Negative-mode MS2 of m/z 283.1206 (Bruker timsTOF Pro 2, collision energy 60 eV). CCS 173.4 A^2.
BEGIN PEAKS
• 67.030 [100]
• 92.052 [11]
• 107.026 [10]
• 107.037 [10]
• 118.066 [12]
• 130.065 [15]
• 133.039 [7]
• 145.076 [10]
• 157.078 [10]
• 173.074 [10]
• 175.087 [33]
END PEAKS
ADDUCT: [M-H]-
FORMULA: C15H16N4O2
PRECURSOR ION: C15H15N4O2-
SMILES: O=C(Cn1cccn1)Nc1cccc(N2CCCC2=O)c1
